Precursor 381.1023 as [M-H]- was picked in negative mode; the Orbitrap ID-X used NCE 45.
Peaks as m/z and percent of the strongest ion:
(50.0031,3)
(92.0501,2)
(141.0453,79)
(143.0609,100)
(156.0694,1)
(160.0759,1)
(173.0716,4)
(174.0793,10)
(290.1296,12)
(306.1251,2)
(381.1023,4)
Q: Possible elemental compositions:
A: C19H18N4O3S (-1.0 ppm), C11H26Cl2FN4O3P (-2.1 ppm), C14H24ClF4O3P (+2.1 ppm), C19H16ClFN6 (-3.5 ppm); 70 CHNOPSFCl formulas within 5 ppm
Q: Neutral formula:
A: C19H18N4O3S
Q: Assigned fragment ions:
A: 174.0793 C10H10N2O-
Q: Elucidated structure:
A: c1cccc(-n2cc(S(=O)(=O)Nc3ccc4c(c3)CCCC(=O)N4)cn2)c1
